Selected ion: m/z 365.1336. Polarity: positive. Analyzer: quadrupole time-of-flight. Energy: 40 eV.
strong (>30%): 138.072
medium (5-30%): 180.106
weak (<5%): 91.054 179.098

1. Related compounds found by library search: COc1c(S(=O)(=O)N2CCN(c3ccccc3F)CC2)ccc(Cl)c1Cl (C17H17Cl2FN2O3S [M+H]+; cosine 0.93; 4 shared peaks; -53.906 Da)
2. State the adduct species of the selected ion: [M+H]+
3. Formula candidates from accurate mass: C18H19ClF2N4 (-0.8 ppm), C18H21FN2O3S (+1.7 ppm), C13H25ClN6S2 (-2.0 ppm), C19H14F2N6 (+4.2 ppm); 112 CHNOPSFCl formulas within 10 ppm
4. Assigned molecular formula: C18H21FN2O3S
5. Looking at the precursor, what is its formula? C18H22FN2O3S+
6. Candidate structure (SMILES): COc1ccc(C)cc1S(=O)(=O)N1CCN(c2ccc(F)cc2)CC1
